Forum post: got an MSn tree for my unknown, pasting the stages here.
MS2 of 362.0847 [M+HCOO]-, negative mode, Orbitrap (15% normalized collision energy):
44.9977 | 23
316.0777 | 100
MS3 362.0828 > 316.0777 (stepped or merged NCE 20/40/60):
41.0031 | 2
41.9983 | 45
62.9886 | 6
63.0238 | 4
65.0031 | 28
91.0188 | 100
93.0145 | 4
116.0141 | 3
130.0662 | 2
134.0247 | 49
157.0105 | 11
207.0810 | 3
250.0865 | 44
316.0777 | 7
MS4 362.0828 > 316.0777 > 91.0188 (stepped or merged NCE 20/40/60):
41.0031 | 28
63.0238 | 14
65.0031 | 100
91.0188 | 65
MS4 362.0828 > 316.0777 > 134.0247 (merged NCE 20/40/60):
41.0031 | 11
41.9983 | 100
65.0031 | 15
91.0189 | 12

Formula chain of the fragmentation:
C18H14F2NO5- -(CH2O2)-> C17H12F2NO3- -(C11H9F2NO2)-> C6H3O-
C18H14F2NO5- -(CH2O2)-> C17H12F2NO3- -(C10H8F2O)-> C7H4NO2-
What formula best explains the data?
C17H13F2NO3
Structure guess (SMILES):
O=C(NC1Cc2ccccc2C1)c1ccc2c(c1)OC(F)(F)O2
